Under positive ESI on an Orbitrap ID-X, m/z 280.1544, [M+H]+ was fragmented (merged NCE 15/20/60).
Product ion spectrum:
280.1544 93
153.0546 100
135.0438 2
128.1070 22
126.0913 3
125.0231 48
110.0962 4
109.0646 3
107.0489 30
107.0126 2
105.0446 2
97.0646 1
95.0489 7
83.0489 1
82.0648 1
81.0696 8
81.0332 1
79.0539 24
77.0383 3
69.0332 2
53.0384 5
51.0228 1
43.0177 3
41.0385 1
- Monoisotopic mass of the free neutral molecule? 279.1471
- Formula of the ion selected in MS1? C15H22NO4+
- Interpreted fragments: 153.0546 C8H9O3+; 128.1070 C7H14NO+; 125.0231 C6H5O3+; 107.0489 C7H7O+; 95.0489 C6H7O+; 81.0696 C6H9+; 79.0539 C6H7+; 53.0384 C4H5+
- What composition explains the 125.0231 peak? C6H5O3+
- What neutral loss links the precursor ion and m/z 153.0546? C7H13NO
- What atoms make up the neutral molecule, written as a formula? C15H21NO4
- Note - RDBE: 6
- What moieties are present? carboxylic acid; tertiary amine; piperidine; furan
- SMILES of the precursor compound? C1CC2C(CCCN2Cc2cc(C(=O)O)oc2CC)O1
